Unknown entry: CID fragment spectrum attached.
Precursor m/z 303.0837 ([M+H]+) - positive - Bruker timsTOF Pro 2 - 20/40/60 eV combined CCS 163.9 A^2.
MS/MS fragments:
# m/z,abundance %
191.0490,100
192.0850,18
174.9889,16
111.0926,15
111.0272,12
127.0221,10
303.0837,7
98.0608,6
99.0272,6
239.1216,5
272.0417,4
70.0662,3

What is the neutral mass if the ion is [M+H]+? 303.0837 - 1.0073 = 302.0764 Da.
For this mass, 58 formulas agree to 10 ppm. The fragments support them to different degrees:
C10H12F2N6OS +1.0 ppm, 98%
C12H18N2O3S2 +1.8 ppm, 100%
C9H16F2N2O5S +5.4 ppm, 100%
Parsimony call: C12H18N2O3S2 (+1.8 ppm, RDBE 5) beats C9H16F2N2O5S, which covers the fragments equally but needs more heteroatom kinds.
Consistent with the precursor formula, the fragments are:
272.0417 C11H14NO3S2+, loss of methylamine (CH5N)
191.0490 C6H11N2O3S+, loss of C6H8S
174.9889 C6H7O2S2+, loss of C6H12N2O
111.0926 C6H11N2+, loss of C6H8O3S2
111.0272 C6H7S+, loss of C6H12N2O3S
99.0272 C5H7S+, loss of C7H12N2O3S
98.0608 C5H8NO+, loss of C7H11NO2S2
It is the C12H18N2O3S2 compound drawn as CNC(=O)C1CCN(S(=O)(=O)c2sc(C)cc2C)C1.
A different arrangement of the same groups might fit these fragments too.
